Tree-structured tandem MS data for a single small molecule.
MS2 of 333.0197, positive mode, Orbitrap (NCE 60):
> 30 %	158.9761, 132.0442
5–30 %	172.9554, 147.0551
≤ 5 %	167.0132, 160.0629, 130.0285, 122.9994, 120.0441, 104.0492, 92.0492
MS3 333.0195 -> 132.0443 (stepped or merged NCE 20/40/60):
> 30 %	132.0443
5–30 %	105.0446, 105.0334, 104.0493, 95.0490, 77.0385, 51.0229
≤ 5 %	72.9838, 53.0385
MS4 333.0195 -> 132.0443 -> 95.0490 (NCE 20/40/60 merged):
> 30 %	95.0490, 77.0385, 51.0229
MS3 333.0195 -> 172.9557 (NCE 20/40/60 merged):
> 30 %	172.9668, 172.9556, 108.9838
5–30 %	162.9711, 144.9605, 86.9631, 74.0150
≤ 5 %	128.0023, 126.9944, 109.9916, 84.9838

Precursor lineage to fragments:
C16H11Cl2N2O2+ -(C9H8N2O)-> C7H3Cl2O+
Question: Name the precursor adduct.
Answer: [M+H]+
Question: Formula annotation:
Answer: C16H10Cl2N2O2
Question: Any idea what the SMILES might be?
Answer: c1(Cl)ccc(C(=O)Cn2cnc3ccccc3c2=O)cc1Cl
